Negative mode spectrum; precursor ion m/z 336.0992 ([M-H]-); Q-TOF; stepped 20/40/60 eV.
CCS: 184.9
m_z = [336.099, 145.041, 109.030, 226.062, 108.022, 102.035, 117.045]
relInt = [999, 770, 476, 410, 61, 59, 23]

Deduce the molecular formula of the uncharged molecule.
C18H15N3O4
Report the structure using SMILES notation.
O=C(NCC1COc2ccccc2O1)c1n[nH]c(=O)c2ccccc12
